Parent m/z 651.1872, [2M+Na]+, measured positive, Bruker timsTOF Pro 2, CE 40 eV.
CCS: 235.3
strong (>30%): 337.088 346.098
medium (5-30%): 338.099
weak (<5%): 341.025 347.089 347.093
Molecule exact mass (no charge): 314.0991. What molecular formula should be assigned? C13H13F3N4O2.
